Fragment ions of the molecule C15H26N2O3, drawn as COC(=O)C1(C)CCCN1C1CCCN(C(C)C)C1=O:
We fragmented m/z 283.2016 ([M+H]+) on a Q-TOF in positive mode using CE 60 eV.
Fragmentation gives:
70.0657 = 30 "C4H8N+" | 82.0657 = 100 "C5H8N+" | 84.0812 = 49 "C5H10N+" | 108.0813 = 33 "C7H10N+" | 112.1128 = 53 "C7H14N+" | 122.0971 = 47 "C8H12N+" | 126.0922 = 31 "C7H12NO+" | 136.1129 = 50 "C9H14N+"
CCS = 165.1
